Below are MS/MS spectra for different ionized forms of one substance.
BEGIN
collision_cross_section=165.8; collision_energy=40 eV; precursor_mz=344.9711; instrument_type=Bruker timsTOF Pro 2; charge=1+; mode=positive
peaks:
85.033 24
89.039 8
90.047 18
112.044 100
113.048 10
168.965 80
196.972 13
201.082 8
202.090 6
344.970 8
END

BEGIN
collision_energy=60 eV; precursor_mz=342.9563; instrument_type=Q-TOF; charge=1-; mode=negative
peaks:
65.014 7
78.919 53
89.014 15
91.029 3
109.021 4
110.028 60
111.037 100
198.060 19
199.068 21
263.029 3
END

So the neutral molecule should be 343.9638 from 344.9711 as [M+H]+; 343.9636 from 342.9563 as [M-H]-.
FORMULA	C12H10BrFN2O2S
FRAGMENTS	from the [M+H]+ precursor, 90.047 C7H6+
SMILES	Cc1ccc(Br)c(S(=O)(=O)Nc2ccncc2F)c1
